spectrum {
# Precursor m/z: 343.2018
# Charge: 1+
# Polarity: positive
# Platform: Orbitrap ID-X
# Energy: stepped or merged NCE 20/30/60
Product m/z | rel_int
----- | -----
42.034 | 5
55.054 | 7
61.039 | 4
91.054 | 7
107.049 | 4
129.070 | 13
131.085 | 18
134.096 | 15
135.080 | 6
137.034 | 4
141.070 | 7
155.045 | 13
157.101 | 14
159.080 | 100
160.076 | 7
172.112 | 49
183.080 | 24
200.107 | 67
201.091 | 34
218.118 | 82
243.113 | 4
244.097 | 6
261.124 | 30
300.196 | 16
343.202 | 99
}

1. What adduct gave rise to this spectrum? [M+H]+
2. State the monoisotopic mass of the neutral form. 342.1943
3. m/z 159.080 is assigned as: C11H11O+
4. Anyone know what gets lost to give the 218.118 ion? C7H11NO
5. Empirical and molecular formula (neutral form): C20H26N2O3
6. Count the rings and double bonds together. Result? 9
7. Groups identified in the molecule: ester; urea; benzene ring
8. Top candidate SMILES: CCc1ccc(C2NC(=O)NC(C)=C2C(=O)OC2CCCCC2)cc1
